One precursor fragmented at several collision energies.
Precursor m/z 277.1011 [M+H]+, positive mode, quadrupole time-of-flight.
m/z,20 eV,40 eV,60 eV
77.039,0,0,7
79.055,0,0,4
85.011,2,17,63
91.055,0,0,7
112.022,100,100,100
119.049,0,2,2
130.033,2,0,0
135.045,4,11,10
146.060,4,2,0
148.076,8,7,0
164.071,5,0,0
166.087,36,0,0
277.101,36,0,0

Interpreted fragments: 166.087 C9H12NO2+; 135.045 C8H7O2+; 112.022 C5H6NS+. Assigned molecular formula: C14H16N2O2S. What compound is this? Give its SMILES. C(c1ccccc1C(=O)O)N(C)Cc1scnc1C. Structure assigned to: 2-({methyl[(4-methyl-1,3-thiazol-5-yl)methyl]amino}methyl)benzoic acid.
